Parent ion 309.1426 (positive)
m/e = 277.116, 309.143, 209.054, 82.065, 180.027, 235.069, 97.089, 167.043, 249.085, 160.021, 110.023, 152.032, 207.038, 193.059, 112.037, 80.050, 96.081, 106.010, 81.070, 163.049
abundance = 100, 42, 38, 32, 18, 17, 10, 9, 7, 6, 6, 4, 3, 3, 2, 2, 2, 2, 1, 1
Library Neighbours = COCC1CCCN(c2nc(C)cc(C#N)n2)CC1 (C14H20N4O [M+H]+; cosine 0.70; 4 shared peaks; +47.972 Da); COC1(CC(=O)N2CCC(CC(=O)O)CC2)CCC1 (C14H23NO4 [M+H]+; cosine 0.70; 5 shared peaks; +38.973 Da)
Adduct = [M+H]+
Candidate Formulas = C16H21FN2OS (-1.7 ppm), C13H19F3N2O3 (+1.8 ppm), C11H21F5N2S (+2.5 ppm), C8H20ClF3N6O (+4.5 ppm), C11H18F6N2O (+9.7 ppm); 35 CHNOPSFCl formulas within 10 ppm
Formula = C13H19F3N2O3
Precursor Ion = C13H20F3N2O3+
Fragments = 277.116 C12H16F3N2O2+, 235.069 C9H10F3N2O2+, 209.054 C7H8F3N2O2+, 180.027 C6H5F3NO2+, 82.065 C5H8N+
Smiles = COC1CN(C2CC(=O)N(CC(F)(F)F)C2=O)CCC1C
Name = 3-(3-methoxy-4-methylpiperidin-1-yl)-1-(2,2,2-trifluoroethyl)pyrrolidine-2,5-dione
Instrument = Bruker timsTOF Pro 2
Collision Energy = stepped 20/40/60 eV
Ccs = 163.5
